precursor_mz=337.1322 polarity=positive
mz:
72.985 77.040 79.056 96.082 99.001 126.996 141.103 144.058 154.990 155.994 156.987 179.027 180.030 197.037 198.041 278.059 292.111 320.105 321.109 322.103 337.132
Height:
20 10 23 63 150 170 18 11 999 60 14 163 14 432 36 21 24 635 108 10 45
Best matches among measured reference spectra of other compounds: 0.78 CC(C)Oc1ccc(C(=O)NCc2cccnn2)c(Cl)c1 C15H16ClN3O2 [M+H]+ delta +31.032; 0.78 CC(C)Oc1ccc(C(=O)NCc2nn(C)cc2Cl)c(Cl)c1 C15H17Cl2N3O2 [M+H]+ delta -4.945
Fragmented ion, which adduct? [M+H]+
Formula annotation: C17H21ClN2O3
Major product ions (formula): 320.105 C17H19ClNO3+; 197.037 C10H10ClO2+; 179.027 C10H8ClO+; 154.990 C7H4ClO2+; 126.996 C6H4ClO+
Which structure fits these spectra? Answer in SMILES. C1CC2(C(N)=O)CCC1N2C(=O)c1cc(Cl)ccc1OC(C)C
Name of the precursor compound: 7-[5-chloro-2-(propan-2-yloxy)benzoyl]-7-azabicyclo[2.2.1]heptane-1-carboxamide
Which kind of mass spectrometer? Bruker timsTOF Pro 2
Which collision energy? stepped 20/40/60 eV
Collision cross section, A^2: 176.6
